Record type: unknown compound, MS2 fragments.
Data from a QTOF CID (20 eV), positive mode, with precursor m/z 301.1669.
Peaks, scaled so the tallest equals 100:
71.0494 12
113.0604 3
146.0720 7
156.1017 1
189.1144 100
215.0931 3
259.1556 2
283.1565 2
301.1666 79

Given [M+H]+, one obtains M = 301.1669 - 1.0073 = 300.1596 Da.
10 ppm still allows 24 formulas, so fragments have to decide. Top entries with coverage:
C14H25N2O3P -2.2 ppm, 100%
C15H25ClN2O2 -2.8 ppm, 100%
C16H20N4O2 +3.3 ppm, 100%
Candidate C16H20N4O2 preferred (+3.3 ppm, RDBE 9); candidates such as C14H25N2O3P achieve the same coverage only with more heteroatom kinds.
Fragment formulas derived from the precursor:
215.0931 C11H11N4O+, loss of C5H10O
189.1144 C10H13N4+, loss of C6H8O2
146.0720 C8H8N3+, loss of C8H13NO2
113.0604 C6H9O2+, loss of C10H12N4
71.0494 C4H7O+, loss of C12H14N4O
Give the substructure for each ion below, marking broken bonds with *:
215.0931 *C(=O)N1CCN(c2cc(C#N)ccn2)CC1
189.1144 *N1CCN(c2cc(C#N)ccn2)CC1
113.0604 *C(=O)CC1CCCO1
71.0494 *C1CCCO1
Formula C16H20N4O2 - structure N#Cc1ccnc(N2CCN(C(=O)CC3CCCO3)CC2)c1.
